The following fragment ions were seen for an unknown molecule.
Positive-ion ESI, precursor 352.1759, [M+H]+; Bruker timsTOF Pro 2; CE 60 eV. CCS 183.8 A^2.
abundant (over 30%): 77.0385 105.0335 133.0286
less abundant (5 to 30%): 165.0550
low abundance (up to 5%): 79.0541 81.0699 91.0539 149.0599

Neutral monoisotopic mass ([M+H]+): 352.1759 - 1.0073 = 351.1686 Da
Mass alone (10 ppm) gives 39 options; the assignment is C18H25NO6, error +1.2 ppm, RDBE 7.
Fragment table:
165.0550 C9H9O3+, loss of C9H17NO3
149.0599 C9H9O2+, loss of C9H17NO4
133.0286 C8H5O2+, loss of C10H21NO4
105.0335 C7H5O+, loss of C11H21NO5; benzoyl
77.0385 C6H5+, loss of C12H21NO6; phenyl
So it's COc1ccc(CNC(=O)C(C)OCC2CCCCO2)cc1C(=O)O, which fits C18H25NO6.
Without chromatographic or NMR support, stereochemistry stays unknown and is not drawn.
